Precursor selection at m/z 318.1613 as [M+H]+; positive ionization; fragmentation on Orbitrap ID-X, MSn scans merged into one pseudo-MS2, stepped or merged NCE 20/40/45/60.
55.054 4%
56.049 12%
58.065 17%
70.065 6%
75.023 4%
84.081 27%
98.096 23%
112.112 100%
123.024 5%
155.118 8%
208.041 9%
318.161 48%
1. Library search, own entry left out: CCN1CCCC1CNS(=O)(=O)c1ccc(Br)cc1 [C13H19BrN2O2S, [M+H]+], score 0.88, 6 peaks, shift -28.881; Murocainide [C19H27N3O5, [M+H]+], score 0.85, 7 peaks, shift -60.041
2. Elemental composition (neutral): C17H20FN3O2
3. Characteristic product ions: 70.065 = pyrrolinium (proline/pyrrolidine immonium)
4. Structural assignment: CCN1CCCC1CNC(=O)c1cc(-c2ccccc2F)on1
